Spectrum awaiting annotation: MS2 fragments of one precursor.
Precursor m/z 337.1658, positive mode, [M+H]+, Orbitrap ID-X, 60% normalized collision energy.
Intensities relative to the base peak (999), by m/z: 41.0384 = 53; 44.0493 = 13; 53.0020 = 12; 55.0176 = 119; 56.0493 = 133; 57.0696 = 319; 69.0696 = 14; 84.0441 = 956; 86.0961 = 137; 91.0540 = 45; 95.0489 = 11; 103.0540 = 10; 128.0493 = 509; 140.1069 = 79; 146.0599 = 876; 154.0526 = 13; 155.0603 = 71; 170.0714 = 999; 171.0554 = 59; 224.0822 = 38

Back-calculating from [M+H]+, 337.1658 - 1.0073 yields a neutral mass of 336.1585 Da.
22 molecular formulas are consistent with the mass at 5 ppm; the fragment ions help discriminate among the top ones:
C19H20N4O2 -0.3 ppm, 100%
C14H21ClN8 +2.2 ppm, 74%
C16H21FN4O3 -3.7 ppm, 99%
C12H17FN10O +4.3 ppm, 100%
Equal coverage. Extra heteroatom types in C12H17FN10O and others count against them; C19H20N4O2 stands (-0.3 ppm, RDBE 12).
Reading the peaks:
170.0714 C10H8N3+, loss of C9H13NO2
140.1069 C8H14NO+, loss of C11H7N3O
128.0493 C9H6N+, loss of C10H15N3O2
86.0961 C5H12N+, loss of C14H9N3O2
84.0441 C4H6NO+, loss of C15H15N3O
57.0696 C4H9+, loss of C15H12N4O2; butyl cation
56.0493 C3H6N+, loss of C16H15N3O2
55.0176 C3H3O+, loss of C16H18N4O
41.0384 C3H5+, loss of C16H16N4O2
With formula C19H20N4O2, the structure that explains the spectrum is CC(C)CN1CC(c2nc(-c3nccc4ccccc34)no2)CC1=O.
